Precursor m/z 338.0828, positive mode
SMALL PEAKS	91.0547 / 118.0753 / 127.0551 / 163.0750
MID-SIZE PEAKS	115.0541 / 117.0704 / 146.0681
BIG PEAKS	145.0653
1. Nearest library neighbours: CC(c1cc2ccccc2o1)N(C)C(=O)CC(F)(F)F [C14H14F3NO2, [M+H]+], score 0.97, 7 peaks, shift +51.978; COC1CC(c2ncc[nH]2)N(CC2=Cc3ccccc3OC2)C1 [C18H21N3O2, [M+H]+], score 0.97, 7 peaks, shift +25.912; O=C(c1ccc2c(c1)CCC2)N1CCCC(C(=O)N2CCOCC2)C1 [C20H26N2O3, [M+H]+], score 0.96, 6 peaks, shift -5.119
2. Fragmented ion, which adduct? [M+Na]+
3. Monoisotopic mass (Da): 315.0929
4. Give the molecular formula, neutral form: C17H17NO3S
5. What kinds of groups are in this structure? sulfonamide; benzene ring; furan
6. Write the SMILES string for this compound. CC(NS(=O)(=O)Cc1ccccc1)c1cc2ccccc2o1
7. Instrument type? Bruker timsTOF Pro 2
8. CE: 40 eV
9. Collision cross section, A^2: 176.0
